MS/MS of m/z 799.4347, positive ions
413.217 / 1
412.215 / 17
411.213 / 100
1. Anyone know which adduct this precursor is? [2M+Na]+
2. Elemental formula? C19H28N6O3
3. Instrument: Bruker timsTOF Pro 2
4. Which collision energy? 40 eV
5. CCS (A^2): 264.6
